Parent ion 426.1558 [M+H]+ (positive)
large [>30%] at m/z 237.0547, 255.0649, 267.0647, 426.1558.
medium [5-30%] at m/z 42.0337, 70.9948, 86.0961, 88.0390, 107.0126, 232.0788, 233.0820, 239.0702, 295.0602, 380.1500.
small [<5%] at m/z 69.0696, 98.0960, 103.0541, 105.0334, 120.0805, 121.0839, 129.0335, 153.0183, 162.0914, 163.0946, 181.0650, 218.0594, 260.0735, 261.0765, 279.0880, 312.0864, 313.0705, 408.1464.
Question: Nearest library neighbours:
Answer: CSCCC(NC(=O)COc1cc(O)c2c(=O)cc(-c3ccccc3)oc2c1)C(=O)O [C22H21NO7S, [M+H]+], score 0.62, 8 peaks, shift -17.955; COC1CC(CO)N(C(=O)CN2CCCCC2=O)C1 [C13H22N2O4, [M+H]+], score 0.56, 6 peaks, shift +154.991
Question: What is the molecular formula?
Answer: C23H23NO7
Question: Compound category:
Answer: Flavonoids / Flavones
Question: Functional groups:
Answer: carboxylic acid, amide, phenol, benzene ring
Question: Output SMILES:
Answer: c1cccc(-c2cc(=O)c3c(O)cc(OCC(=O)NC(CC(C)C)C(=O)O)cc3o2)c1
Question: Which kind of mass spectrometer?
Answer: Orbitrap ID-X
Question: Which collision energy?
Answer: stepped or merged NCE 20/45/60
